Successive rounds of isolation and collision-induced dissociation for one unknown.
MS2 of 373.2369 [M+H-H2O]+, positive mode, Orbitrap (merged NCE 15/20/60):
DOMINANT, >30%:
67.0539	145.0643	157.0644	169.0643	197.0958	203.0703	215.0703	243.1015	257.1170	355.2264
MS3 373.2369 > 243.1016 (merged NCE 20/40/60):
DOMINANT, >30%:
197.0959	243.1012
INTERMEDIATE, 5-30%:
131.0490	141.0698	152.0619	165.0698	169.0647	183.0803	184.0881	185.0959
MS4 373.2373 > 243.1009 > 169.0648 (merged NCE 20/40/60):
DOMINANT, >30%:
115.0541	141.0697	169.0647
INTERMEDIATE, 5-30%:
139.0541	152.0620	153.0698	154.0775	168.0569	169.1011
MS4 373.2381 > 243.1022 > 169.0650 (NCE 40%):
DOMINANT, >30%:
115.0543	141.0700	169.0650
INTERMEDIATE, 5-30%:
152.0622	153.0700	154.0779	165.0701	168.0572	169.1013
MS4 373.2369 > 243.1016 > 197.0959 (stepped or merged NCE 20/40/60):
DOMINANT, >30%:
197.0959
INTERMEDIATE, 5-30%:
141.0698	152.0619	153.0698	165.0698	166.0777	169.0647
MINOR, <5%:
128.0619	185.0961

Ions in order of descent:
C23H33O4+ -(C8H18O)-> C15H15O3+ -(C3H6O2)-> C12H9O+
C23H33O4+ -(C8H18O)-> C15H15O3+ -(C3H6O2)-> C12H9O+
C23H33O4+ -(C8H18O)-> C15H15O3+ -(CH2O2)-> C14H13O+
Formula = C23H34O5
Class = Benzenoids > Benzene and substituted derivatives > Phenoxyacetic acid derivatives
Smiles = C(=O)(O)COc1cccc2c1CC1CC(O)C(CCC(O)CCCCC)C1C2
Name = Treprostinil
